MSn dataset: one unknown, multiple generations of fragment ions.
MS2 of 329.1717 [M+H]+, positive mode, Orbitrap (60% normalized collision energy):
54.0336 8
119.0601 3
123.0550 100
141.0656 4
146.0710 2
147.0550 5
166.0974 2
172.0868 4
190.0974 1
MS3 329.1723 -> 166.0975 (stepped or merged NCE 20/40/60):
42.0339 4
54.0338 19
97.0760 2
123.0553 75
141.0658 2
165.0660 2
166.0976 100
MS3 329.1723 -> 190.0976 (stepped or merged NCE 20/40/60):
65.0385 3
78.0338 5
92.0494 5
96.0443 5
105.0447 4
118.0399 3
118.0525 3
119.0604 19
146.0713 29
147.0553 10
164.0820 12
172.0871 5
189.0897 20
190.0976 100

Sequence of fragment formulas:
C16H21N6O2+ -(C8H9N3O)-> C8H12N3O+
C16H21N6O2+ -(C6H9N3O)-> C10H12N3O+
Chemical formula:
C16H20N6O2
Deduced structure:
Cc1cc(C(=O)N2CCN(c3ncccc3C(N)=O)CC2)n(C)n1
